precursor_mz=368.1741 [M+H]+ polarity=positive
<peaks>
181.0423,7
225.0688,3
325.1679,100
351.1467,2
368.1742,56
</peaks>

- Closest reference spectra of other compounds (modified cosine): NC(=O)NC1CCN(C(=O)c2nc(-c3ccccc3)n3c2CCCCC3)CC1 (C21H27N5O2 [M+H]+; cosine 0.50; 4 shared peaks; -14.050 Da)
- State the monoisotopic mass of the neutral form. 367.1663
- Which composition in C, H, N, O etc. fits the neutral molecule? C18H26ClN3O3
- Structural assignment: NC(=O)N1CCCN(Cc2cc(Cl)ccc2OCC2CCCO2)CC1
- Instrument: Bruker timsTOF Pro 2
- Which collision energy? 20 eV
- Collision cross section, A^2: 183.5
